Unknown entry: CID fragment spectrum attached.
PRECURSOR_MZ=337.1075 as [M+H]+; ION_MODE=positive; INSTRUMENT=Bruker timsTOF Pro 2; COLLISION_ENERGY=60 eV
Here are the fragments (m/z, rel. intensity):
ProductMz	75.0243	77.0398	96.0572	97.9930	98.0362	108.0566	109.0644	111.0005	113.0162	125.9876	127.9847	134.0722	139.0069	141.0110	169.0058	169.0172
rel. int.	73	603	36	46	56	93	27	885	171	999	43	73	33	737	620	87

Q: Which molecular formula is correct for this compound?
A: C15H17ClN4O3
Q: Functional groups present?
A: amide, methoxy, benzene ring, aryl chloride
Q: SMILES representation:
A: COc1cc(C(=O)NCC2CCC(c3ncn[nH]3)O2)ccc1Cl
